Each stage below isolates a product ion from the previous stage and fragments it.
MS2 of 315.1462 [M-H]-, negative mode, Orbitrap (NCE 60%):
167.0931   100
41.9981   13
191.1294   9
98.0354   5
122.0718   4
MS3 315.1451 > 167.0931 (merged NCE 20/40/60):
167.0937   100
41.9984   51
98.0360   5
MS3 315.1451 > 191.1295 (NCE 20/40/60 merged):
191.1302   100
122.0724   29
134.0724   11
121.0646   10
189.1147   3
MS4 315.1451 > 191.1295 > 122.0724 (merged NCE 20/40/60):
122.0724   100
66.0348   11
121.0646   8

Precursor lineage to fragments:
C16H19N4O3- -(C9H8O2)-> C7H11N4O-
1. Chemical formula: C16H20N4O3
2. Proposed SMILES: Cc1ccc(CC(=O)N2CCCC(c3n[nH]c(=O)[nH]3)C2)cc1O
